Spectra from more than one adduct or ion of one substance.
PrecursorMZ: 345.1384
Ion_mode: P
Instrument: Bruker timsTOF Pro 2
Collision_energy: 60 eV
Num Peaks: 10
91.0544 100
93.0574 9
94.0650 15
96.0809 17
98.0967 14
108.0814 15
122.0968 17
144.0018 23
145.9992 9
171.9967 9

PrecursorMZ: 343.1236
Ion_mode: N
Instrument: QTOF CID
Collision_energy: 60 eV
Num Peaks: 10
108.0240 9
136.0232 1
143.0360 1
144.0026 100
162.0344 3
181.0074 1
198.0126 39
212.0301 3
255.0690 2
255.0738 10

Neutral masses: 344.1311 from 345.1384 as [M+H]+; 344.1309 from 343.1236 as [M-H]-.
{"formula": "C16H22ClFN2O3", "fragments": "from the [M+H]+ precursor, 98.0967 C6H12N+; 96.0809 C6H10N+; 94.0650 C6H8N+; 93.0574 C6H7N+", "smiles": "COCC(O)CN1CCC(C(=O)Nc2ccc(F)c(Cl)c2)CC1"}
